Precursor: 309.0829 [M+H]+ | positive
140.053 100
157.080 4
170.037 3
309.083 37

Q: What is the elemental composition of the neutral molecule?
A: C15H17ClN2OS
Q: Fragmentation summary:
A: 170.037 C8H9ClNO+, 157.080 C7H13N2S+, 140.053 C7H10NS+
Q: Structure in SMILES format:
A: Cc1csc(C(C)CNC(=O)Cc2ccccc2Cl)n1
Q: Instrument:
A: Bruker timsTOF Pro 2
Q: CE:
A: 20 eV
Q: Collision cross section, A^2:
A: 166.5
